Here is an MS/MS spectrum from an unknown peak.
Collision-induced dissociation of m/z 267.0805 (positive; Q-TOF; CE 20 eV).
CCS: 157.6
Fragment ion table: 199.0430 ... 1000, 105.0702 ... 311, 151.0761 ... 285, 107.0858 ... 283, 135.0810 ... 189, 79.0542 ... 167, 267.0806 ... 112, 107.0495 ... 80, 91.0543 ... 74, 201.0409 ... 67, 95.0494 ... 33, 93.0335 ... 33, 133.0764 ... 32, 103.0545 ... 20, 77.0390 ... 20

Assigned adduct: [M+H]+. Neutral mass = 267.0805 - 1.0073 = 266.0732 Da.
Taking C12H14N2O3S from the 32 candidates at 10 ppm (+2.7 ppm error, RDBE 7).
Product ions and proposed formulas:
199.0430 C9H11O3S+, loss of C3H4N2
135.0810 C9H11O+, loss of C3H4N2O2S
107.0858 C8H11+, loss of C4H4N2O3S
105.0702 C8H9+, loss of C4H6N2O3S
79.0542 C6H7+, loss of C6H8N2O3S
ID: CCc1ccc(OC)c(S(=O)(=O)n2ccnc2)c1  FORMULA: C12H14N2O3S
